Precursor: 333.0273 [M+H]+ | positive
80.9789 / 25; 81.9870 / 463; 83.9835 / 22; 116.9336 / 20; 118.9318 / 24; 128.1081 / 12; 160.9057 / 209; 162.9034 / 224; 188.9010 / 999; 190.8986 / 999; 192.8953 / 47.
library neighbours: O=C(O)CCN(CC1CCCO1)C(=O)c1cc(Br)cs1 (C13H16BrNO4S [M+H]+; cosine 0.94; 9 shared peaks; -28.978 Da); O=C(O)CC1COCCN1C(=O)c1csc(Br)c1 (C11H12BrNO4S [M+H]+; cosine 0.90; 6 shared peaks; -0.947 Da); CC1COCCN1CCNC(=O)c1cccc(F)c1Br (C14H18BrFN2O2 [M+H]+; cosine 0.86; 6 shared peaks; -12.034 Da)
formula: C12H17BrN2O2S
precursor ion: C12H18BrN2O2S+
smiles: CC(CNC(=O)c1csc(Br)c1)N1CCOCC1
instrument: Bruker timsTOF Pro 2
collision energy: 60 eV
ccs: 167.3
